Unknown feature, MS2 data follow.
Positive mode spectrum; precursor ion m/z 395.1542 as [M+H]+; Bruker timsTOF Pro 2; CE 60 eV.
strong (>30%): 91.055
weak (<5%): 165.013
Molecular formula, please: C21H22N4O2S
Which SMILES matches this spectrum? Cc1nn(Cc2ccccc2)c2sc(C(=O)N3CCCC4C(=O)NCC43)cc12
